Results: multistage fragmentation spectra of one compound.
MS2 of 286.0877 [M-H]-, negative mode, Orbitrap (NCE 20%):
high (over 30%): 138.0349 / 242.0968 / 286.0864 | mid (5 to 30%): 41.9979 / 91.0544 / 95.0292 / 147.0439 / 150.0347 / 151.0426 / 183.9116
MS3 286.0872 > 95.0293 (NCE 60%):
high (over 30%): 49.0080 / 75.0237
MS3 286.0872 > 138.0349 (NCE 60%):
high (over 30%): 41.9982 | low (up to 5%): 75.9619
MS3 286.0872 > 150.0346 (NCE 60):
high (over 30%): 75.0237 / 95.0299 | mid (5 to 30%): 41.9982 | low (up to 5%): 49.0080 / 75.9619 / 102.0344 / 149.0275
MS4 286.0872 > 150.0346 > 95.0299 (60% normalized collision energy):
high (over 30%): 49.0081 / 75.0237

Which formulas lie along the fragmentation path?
C16H13FNO3- -(C10H9NO3)-> C6H4F-
C16H13FNO3- -(C6H9FO3)-> C10H4N-
Formula	C16H14FNO3
Smiles	C(=O)(O)C(Cc1ccccc1)NC(=O)c1ccc(F)cc1
